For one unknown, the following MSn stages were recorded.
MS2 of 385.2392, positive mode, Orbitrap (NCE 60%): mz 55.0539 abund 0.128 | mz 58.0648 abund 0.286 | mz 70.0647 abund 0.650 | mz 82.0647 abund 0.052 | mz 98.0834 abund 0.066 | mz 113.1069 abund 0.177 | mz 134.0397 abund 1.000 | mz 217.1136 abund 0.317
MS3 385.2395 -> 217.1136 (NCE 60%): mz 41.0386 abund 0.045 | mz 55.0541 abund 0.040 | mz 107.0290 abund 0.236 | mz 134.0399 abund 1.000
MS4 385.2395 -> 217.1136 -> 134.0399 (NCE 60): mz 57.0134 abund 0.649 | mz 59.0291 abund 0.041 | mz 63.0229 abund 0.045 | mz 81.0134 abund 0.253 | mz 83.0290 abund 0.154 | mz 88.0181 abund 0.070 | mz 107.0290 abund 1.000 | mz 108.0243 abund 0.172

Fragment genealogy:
C22H30FN4O+ -(C9H16N2O)-> C13H14FN2+ -(C5H9N)-> C8H5FN+
{"adduct": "[M+H]+", "formula": "C22H29FN4O", "smiles": "CN1CCN(CC#CCOC2CCN(Cc3ccc(C#N)cc3F)CC2)CC1"}
